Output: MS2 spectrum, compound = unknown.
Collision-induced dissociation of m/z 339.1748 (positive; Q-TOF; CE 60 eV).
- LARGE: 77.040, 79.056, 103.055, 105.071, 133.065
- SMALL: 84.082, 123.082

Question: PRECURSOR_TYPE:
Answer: [M+H]+
Question: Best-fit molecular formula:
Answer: C17H26N2O3S
Question: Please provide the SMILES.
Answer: CCc1ccc(C(=O)N2CCC(N(CC)S(C)(=O)=O)CC2)cc1
